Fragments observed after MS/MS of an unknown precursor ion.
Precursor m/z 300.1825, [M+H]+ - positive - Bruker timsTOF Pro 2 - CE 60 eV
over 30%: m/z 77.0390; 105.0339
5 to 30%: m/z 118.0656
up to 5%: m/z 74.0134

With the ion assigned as [M+H]+, the free molecule has mass 300.1825 - 1.0073 = 299.1752.
Entry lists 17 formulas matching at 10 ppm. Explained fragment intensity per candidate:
C13H22FN5O2 -1.8 ppm, 100%
C16H21N5O +2.0 ppm, 100%
C14H26N3O2P -3.5 ppm, 100%
C16H29NS2 +3.6 ppm, 62%
C13H25N5OS -9.2 ppm, 100%
Candidate C16H21N5O preferred (+2.0 ppm, RDBE 9); candidates such as C13H22FN5O2 achieve the same coverage only with more heteroatom kinds.
Taking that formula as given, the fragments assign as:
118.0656 C8H8N+, loss of C8H14N4O
105.0339 C7H5O+, loss of C9H17N5; benzoyl
77.0390 C6H5+, loss of C10H17N5O; phenyl
Cleaved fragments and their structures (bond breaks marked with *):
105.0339 *C(=O)c1ccccc1
77.0390 *c1ccccc1
Identified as CCC=CCCn1nnc(CN(C)C(=O)c2ccccc2)n1 (molecular formula C16H21N5O).
